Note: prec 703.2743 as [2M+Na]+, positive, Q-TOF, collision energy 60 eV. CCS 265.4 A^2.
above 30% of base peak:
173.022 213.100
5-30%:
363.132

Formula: C19H20N2O4
Fragments: 363.132 C19H20N2NaO4+, 213.100 C11H14N2NaO+, 173.022 C8H6NaO3+
Smiles: N(C(=O)c1cccc(OC)c1O)C1CC(C)N(c2ccccc2)C1=O
Name: 2-hydroxy-3-methoxy-N-(5-methyl-2-oxo-1-phenylpyrrolidin-3-yl)benzamide
